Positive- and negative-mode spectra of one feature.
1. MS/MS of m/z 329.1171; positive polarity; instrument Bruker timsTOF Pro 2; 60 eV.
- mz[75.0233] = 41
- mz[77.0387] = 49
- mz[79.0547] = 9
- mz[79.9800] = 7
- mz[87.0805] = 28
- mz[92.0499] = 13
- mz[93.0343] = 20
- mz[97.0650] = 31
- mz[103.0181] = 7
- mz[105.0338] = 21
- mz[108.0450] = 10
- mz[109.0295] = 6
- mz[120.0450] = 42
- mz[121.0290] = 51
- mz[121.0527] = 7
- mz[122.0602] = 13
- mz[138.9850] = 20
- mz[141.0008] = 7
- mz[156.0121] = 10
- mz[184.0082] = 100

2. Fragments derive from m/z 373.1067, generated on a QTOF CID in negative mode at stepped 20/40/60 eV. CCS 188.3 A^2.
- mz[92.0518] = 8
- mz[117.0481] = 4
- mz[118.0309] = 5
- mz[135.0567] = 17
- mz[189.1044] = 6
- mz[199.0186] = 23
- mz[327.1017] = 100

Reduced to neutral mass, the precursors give 328.1098 from 329.1171 as [M+H]+; 328.1085 from 373.1067 as [M+HCOO]-.
1. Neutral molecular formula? C14H20N2O5S
2. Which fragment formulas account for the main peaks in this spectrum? from the [M+H]+ precursor, 184.0082 C7H6NO3S+, 121.0290 C7H5O2+, 120.0450 C7H6NO+, 77.0387 C6H5+, 75.0233 C6H3+
3. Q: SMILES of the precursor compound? CCC(C)(CC(=O)OC)NC(=O)c1ccc(S(N)(=O)=O)cc1
4. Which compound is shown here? methyl 3-methyl-3-[(4-sulfamoylphenyl)formamido]pentanoate
